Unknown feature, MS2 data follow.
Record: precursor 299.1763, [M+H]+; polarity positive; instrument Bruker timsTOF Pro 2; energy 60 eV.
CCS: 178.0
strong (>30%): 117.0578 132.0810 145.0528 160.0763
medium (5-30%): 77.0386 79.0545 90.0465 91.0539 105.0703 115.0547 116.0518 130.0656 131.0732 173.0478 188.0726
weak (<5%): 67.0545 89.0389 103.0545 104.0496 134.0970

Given [M+H]+, one obtains M = 299.1763 - 1.0073 = 298.1690 Da.
Formula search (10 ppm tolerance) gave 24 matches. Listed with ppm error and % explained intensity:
C11H22N8S +0.7 ppm, 60%
C18H22N2O2 +3.0 ppm, 95%
C8H23FN8OS -3.1 ppm, 61%
C8H20F2N8O2 +4.3 ppm, 61%
C11H19FN8O +8.2 ppm, 93%
Formula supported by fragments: C18H22N2O2, +3.0 ppm, RDBE 9.
Working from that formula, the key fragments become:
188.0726 C11H10NO2+, loss of C7H13N
160.0763 C10H10NO+, loss of C8H13NO
145.0528 C9H7NO+, loss of C9H16NO
132.0810 C9H10N+, loss of C9H13NO2
131.0732 C9H9N+, loss of C9H14NO2
130.0656 C9H8N+, loss of C9H15NO2
117.0578 C8H7N+, loss of C10H16NO2
116.0518 C8H6N+, loss of C10H17NO2
115.0547 C9H7+, loss of C9H16N2O2
Our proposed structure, C1CC1C1(CNC(=O)c2ccc3c(c2)NC(=O)C3(C)C)CC1, matches the formula C18H22N2O2.
